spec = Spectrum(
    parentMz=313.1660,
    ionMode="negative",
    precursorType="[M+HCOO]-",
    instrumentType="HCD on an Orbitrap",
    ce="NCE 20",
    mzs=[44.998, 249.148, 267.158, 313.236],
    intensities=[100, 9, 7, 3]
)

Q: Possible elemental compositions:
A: C15H24O4 (+1.3 ppm), C8H24N6O2S (-1.3 ppm), C13H26F2OS (+2.1 ppm), C10H25ClN4O2 (+4.5 ppm); 6 CHNOPSFCl formulas within 5 ppm
Q: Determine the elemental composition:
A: C15H24O4
Q: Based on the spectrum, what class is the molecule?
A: Organoheterocyclic compounds / Oxepanes
Q: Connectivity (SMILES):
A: C=C(C)C1CC(O)C(C)C12CC(O)C1(C)OC1C2O
